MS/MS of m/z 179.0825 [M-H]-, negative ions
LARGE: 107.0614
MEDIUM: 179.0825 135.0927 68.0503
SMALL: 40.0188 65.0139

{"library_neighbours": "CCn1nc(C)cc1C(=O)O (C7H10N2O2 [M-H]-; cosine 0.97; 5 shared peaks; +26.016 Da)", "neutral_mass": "180.0899", "formula": "C9H12N2O2", "precursor_ion": "C9H11N2O2-", "neutral_losses": "CO2 (carbon dioxide) to 135.0927", "smiles": "CCn1nc(C2CC2)cc1C(=O)O", "name": "3-cyclopropyl-1-ethyl-1H-pyrazole-5-carboxylic acid", "instrument": "Orbitrap ID-X", "collision_energy": "NCE 15/20/60 merged"}
